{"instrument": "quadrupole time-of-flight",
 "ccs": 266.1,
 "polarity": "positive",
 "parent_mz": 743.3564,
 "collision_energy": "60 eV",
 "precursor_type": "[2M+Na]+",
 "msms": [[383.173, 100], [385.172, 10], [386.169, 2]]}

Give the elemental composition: C15H28N4O4S
